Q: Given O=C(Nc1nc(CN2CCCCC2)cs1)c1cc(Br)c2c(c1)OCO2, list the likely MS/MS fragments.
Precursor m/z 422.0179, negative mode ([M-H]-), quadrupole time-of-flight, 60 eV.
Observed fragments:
Ion m/z   rel_int   Annotation
78.9185   23        Br-
111.0028  12        C4H3N2S-
152.0266  7
152.0477  4
159.0198  4
160.0272  5
168.9266  4
187.0153  8
193.0082  3
198.9396  6         C7H4BrO2-
201.0125  5         C10H5N2OS-
266.9417  100
